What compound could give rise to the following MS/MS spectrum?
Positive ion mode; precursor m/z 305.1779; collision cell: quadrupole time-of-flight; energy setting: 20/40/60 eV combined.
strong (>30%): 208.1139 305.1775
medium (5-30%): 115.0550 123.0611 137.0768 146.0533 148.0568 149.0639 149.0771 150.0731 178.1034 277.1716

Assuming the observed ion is [M+H]+, M is 305.1779 - 1.0073 = 304.1706 Da.
My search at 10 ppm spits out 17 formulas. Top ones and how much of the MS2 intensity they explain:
C15H28O4S -0.7 ppm, 63%
C16H21FN4O +2.2 ppm, 100%
C19H20N4 +6.0 ppm, 55%
C9H18F2N10 +7.3 ppm, 92%
C11H24N6O2S +8.1 ppm, 66%
best_formula=C16H21FN4O ppm_error=+2.2 rdbe=8
Product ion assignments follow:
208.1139 C12H15FNO+, loss of C4H7N3
178.1034 C11H13FN+, loss of C5H9N3O
149.0771 C10H10F+, loss of C6H12N4O
137.0768 C9H10F+, loss of C7H12N4O
123.0611 C8H8F+, loss of C8H14N4O
Final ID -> CCn1nncc1CN1CCOC(c2ccc(F)c(C)c2)C1 | C16H21FN4O
